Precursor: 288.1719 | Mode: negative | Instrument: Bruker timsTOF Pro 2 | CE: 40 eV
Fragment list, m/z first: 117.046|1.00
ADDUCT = [M-H]-
NEUTRAL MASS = 289.1790
CANDIDATE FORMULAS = C16H23N3O2 (+0.5 ppm), C13H24FN3O3 (-3.4 ppm), C11H24ClN7 (+3.5 ppm), C14H28NO3P (-5.2 ppm); 10 CHNOPSFCl formulas within 10 ppm
FORMULA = C16H23N3O2
FRAGMENTS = 117.046 C7H5N2-
SMILES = CCC(CC)(CCO)CNC(=O)c1nc2ccccc2[nH]1
